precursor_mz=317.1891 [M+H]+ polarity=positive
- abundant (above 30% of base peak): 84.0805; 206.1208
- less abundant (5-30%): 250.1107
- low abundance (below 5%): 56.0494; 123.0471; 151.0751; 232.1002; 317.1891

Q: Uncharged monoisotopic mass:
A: 316.1821
Q: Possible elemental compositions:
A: C15H28N2O3S (-0.8 ppm), C12H26F2N2O5 (+2.7 ppm), C23H24O (-2.8 ppm), C8H25FN8O2S (+4.1 ppm); 11 CHNOPSFCl formulas within 5 ppm
Q: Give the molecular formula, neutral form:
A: C15H28N2O3S
Q: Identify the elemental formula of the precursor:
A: C15H29N2O3S+
Q: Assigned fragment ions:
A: 232.1002 C10H18NO3S+; 206.1208 C9H20NO2S+; 123.0471 C4H11O2S+; 84.0805 C5H10N+
Q: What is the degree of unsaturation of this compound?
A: 3
Q: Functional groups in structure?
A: sulfone, urea, piperidine
Q: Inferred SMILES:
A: CC(C)CS(=O)(=O)C1CCN(C(=O)NC2CCCC2)CC1
Q: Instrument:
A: Orbitrap ID-X
Q: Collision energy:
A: NCE 30%
